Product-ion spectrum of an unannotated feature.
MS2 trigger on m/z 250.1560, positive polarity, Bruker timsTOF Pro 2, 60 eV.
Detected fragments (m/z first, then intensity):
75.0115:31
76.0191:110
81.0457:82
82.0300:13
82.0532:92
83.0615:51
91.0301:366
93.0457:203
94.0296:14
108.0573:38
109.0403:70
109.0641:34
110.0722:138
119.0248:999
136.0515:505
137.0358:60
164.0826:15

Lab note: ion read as [M+H]+, so M = 250.1560 - 1.0073 = 249.1487 Da.
Within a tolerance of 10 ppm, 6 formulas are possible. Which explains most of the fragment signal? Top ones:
C10H20FN3O3 -0.6 ppm, 99%
C11H24NO3P -2.6 ppm, 88%
C13H19N3O2 +4.0 ppm, 100%
Candidate C13H19N3O2 preferred (+4.0 ppm, RDBE 6); candidates such as C10H20FN3O3 achieve the same coverage only with more heteroatom kinds.
Assign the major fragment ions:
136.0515 C6H6N3O+, loss of C7H14O
119.0248 C6H3N2O+, loss of C7H17NO
110.0722 C5H8N3+, loss of C8H12O2
93.0457 C5H5N2+, loss of C8H15NO2
91.0301 C5H3N2+, loss of C8H17NO2
Fragment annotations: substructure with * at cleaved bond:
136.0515 *C(=O)Nc1ccc(N)nc1
119.0248 *C(=O)Nc1ccc(*)nc1
110.0722 *Nc1ccc(N)nc1
93.0457 *c1ccc(N)nc1
Record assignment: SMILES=CC(C)C1OCCC1C(=O)Nc1ccc(N)nc1; formula=C13H19N3O2
